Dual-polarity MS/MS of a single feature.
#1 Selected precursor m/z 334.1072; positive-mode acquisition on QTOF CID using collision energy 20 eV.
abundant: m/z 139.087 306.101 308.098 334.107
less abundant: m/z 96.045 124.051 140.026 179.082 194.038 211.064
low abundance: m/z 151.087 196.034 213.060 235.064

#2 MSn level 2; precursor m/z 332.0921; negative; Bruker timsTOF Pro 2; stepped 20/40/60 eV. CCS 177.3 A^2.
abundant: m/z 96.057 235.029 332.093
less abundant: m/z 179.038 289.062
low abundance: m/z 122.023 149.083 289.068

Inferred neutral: 333.0999 from 334.1072 as [M+H]+, 333.0994 from 332.0921 as [M-H]-
1. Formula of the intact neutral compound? C15H16ClN5O2
2. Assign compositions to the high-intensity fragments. from the [M+H]+ precursor, 211.064 C10H12ClN2O+, 194.038 C10H9ClNO+, 140.026 C7H7ClN+, 124.051 C5H6N3O+, 96.045 C5H6NO+
3. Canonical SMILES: c1(CC(=O)NC2CCN(c3ccccc3Cl)C2=O)cnnn1C
